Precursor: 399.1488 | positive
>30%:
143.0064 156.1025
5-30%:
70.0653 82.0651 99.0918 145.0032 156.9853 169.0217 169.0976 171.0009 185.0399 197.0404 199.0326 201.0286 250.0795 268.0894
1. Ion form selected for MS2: [M+H]+
2. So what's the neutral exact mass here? 398.1409
3. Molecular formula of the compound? C19H24ClFN2O4
4. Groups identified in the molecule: ester; lactam; methoxy; secondary amine; benzene ring; aryl fluoride; aryl chloride
5. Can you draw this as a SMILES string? COC(=O)CCN1CCCC(NC2CCOC2c2ccc(Cl)c(F)c2)C1=O
6. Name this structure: rac-methyl 3-(3-{[(2R,3S)-2-(4-chloro-3-fluorophenyl)oxolan-3-yl]amino}-2-oxopiperidin-1-yl)propanoate
7. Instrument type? Bruker timsTOF Pro 2
8. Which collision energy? 40 eV
9. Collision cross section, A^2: 190.7
